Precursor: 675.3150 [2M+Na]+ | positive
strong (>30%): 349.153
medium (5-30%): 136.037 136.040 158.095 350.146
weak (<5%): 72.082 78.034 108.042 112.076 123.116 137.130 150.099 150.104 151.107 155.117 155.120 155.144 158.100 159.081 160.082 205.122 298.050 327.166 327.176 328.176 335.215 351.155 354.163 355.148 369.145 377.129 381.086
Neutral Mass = 326.1630
Formula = C19H22N2O3
Fragments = 349.153 C19H22N2NaO3+, 158.095 C9H13NNa+, 136.040 C7H6NO2+
Smiles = Cn1ccc(C(=O)N2CCC(c3ccccc3)C(CO)C2)cc1=O
Instrument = Bruker timsTOF Pro 2
Collision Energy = 60 eV
Ccs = 256.4
